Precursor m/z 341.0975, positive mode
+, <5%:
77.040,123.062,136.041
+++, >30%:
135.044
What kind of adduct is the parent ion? [M+NH4]+
Based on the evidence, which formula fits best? C15H14FNO4S
Interpreted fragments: 135.044 C8H7O2+
Loss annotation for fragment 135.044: C7H11FN2O2S
Elucidated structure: Cc1cccc(F)c1S(=O)(=O)NCc1cccc(C(=O)O)c1
Instrument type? Bruker timsTOF Pro 2
Collision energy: 20 eV
